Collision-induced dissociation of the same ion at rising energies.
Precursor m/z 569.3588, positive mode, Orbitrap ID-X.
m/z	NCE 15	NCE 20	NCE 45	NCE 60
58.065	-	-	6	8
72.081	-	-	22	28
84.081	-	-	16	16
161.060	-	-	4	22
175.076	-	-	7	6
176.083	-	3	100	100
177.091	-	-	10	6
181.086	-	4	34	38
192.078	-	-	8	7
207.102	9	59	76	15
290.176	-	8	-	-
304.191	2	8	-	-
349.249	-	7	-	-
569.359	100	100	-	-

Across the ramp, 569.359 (C33H49N2O6+) is the base peak at the low end and 176.083 (C11H12O2+) at the high end.
- Adduct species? [M+H]+
- List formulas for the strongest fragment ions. 207.102 C12H15O3+; 181.086 C10H13O3+; 177.091 C11H13O2+; 176.083 C11H12O2+; 161.060 C10H9O2+; 84.081 C5H10N+; 72.081 C4H10N+
- State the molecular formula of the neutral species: C33H48N2O6
- Best-matching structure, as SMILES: COc1cc(C=CCCCN2CCCN(CCCC=Cc3cc(OC)c(OC)c(OC)c3)CC2)cc(OC)c1OC
